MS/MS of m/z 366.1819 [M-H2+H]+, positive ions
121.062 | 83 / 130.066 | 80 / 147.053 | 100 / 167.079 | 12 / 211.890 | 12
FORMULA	C21H25N3O3
GROUPS	lactam; phenol; urea; benzene ring
SMILES	CN(C(=O)NCCc1cccc(O)c1)C1CCCN(c2ccccc2)C1=O
INSTRUMENT	Bruker timsTOF Pro 2
COLLISION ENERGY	stepped 20/40/60 eV
CCS	183.9
